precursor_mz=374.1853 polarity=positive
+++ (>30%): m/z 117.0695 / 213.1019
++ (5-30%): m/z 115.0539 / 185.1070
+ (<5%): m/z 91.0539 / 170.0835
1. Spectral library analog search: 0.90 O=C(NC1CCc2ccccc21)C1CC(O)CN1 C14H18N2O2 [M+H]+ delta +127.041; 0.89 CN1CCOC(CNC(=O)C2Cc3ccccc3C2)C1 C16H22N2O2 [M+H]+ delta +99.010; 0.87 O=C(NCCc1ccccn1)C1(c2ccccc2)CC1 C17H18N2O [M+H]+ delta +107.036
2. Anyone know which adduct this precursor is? [M+H]+
3. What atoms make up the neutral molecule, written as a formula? C23H23N3O2
4. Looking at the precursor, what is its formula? C23H24N3O2+
5. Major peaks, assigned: 213.1019 C13H13N2O+, 185.1070 C12H13N2+, 117.0695 C9H9+
6. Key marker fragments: 91.0539 = benzyl/tropylium
7. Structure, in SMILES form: c1ccc2c(c1)N(CC(=O)NC1CCc3ccccc31)C(=O)C1CCCC1=N2
8. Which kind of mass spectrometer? Orbitrap ID-X
9. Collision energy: NCE 60%
